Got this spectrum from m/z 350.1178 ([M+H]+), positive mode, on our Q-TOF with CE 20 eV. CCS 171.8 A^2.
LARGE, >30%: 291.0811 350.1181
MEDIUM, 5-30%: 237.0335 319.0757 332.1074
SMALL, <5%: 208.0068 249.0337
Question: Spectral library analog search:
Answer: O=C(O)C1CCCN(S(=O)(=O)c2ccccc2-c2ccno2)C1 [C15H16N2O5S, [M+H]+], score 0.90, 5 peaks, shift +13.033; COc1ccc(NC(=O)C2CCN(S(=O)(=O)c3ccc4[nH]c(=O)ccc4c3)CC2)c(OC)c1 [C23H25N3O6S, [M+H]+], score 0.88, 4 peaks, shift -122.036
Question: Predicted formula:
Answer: C16H19N3O4S
Question: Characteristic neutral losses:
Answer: H2O (water) to 332.1074, CH5N (methylamine) to 319.0757
Question: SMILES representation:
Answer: CNC(=O)C1CCCN(S(=O)(=O)c2ccccc2-c2ccno2)C1
